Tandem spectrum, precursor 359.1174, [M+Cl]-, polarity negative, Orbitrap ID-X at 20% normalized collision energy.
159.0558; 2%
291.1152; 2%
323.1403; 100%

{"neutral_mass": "324.1474", "formula": "C19H20N2O3", "fragments": "323.1403 C19H19N2O3-", "neutral_losses": "ClH (hydrogen chloride) to 323.1403", "smiles": "COc1cccc(C(CNC(=O)c2cc3ccccc3[nH]2)OC)c1"}
